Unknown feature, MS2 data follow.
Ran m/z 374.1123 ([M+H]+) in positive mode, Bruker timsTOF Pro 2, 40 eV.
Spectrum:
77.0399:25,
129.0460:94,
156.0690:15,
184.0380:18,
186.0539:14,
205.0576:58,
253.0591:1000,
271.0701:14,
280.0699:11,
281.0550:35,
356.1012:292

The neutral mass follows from [M+H]+ as 374.1123 - 1.0073 = 373.1050 Da.
Searched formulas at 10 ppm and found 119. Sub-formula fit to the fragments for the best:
C16H15F4N3O3 +0.2 ppm, 100%
C15H16N7O3P -0.5 ppm, 100%
C14H12FN9O3 +0.8 ppm, 100%
C19H14F3N3O2 +3.2 ppm, 100%
Equally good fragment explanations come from C19H14F3N3O2 and C16H15F4N3O3. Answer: C19H14F3N3O2, with +3.2 ppm error and RDBE 13.
Fragment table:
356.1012 C19H13F3N3O+, loss of water (H2O)
281.0550 C13H8F3N2O2+, loss of C6H7N
253.0591 C12H8F3N2O+, loss of C7H7NO
205.0576 C11H7F2N2+, loss of C8H8FNO2
The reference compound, c1ccc(C(F)(F)F)c(-n2nc(C(=O)Nc3ccccc3)c(=O)cc2C)c1, has the formula C19H14F3N3O2.
